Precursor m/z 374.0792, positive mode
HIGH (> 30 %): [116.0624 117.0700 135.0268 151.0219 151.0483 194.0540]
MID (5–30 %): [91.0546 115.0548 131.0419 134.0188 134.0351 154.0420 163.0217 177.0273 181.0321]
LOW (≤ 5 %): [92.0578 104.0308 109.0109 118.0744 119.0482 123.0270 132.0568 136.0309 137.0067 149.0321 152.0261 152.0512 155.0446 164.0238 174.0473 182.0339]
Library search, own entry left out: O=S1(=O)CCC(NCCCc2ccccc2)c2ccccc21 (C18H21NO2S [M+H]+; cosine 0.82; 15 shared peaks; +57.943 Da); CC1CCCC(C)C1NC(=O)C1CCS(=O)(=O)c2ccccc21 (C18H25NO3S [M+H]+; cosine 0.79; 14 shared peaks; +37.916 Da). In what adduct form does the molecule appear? [M+H]+. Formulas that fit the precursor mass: C15H14F3N3O3S (+3.0 ppm), C20H11N3O5 (+5.5 ppm), C18H13F2N3O2S (+6.1 ppm); 145 CHNOPSFCl formulas within 10 ppm. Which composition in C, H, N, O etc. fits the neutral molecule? C15H14F3N3O3S. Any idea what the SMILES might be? c1(C(=O)NC2CCS(=O)(=O)c3ccccc32)c(C(F)(F)F)cnn1C. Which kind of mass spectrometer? Bruker timsTOF Pro 2. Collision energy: 40 eV.
